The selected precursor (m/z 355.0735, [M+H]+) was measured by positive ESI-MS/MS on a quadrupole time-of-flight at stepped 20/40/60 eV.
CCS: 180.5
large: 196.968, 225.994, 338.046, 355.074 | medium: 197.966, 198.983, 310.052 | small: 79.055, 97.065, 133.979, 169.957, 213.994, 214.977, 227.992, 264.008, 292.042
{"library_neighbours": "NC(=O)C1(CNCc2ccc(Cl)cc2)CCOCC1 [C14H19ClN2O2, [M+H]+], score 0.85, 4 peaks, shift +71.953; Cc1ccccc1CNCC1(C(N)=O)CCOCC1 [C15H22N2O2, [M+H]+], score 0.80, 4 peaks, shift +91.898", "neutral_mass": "354.0650", "formula": "C15H16Cl2N4O2", "precursor_ion": "C15H17Cl2N4O2+", "fragments": "338.046 C15H14Cl2N3O2+, 225.994 C9H6Cl2N3+, 196.968 C8H3Cl2N2+", "groups": "amide; benzene ring; aryl chloride", "smiles": "C(N)(=O)C1(CNc2cnc3cc(Cl)c(Cl)cc3n2)CCOCC1"}
